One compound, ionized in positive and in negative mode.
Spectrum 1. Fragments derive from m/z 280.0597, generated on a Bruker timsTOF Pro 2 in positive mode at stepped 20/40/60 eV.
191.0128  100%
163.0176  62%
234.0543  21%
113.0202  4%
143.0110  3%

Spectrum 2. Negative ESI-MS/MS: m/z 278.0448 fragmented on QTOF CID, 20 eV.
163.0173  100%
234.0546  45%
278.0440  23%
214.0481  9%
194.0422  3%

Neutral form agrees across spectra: 279.0524 from 280.0597 as [M+H]+; 279.0521 from 278.0448 as [M-H]-.
- What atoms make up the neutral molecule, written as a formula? C11H9F4NO3
- Interpreted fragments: from the [M+H]+ precursor, 234.0543 C10H8F4NO+, 191.0128 C10H4FO3+, 163.0176 C7H3F4+
- SMILES: CC(NC(=O)c1cc(F)cc(C(F)(F)F)c1)C(=O)O
